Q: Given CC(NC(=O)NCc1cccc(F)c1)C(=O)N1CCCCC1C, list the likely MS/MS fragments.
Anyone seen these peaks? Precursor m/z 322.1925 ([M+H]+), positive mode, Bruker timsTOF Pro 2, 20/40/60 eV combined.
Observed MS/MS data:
100.1123 = 1.00, 171.1498 = 0.85, 197.1290 = 0.47, 115.0508 = 0.18, 223.0889 = 0.07, 109.0452 = 0.07, 99.0556 = 0.06, 98.0969 = 0.05, 195.0936 = 0.05, 83.0859 = 0.04, 126.1277 = 0.03, 127.0507 = 0.03
CCS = 178.2
